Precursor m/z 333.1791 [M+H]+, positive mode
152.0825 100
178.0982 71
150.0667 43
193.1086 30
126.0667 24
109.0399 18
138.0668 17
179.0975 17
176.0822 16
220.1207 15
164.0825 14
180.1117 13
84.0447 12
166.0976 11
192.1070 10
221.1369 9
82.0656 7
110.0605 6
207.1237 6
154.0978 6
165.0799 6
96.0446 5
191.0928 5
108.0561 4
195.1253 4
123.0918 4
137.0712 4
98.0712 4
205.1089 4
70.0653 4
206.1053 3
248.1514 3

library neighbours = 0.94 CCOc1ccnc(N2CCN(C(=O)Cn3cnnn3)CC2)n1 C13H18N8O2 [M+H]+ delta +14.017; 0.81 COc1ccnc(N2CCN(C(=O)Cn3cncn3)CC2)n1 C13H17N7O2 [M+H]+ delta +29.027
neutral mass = 332.1709
candidate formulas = C18H27ClF2O (-0.1 ppm), C12H25N6O3P (-2.3 ppm), C14H20N8O2 (+2.7 ppm), C10H25FN4O7 (+3.3 ppm), C9H20F4N8O (+6.6 ppm); 35 CHNOPSFCl formulas within 10 ppm
formula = C14H20N8O2
smiles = n1(CC(=O)N2CCN(c3nc(C)cc(OCC)n3)CC2)cnnn1
name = 1-[4-(4-ethoxy-6-methylpyrimidin-2-yl)piperazin-1-yl]-2-(1H-1,2,3,4-tetrazol-1-yl)ethan-1-one
instrument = Bruker timsTOF Pro 2
collision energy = 40 eV
ccs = 170.5
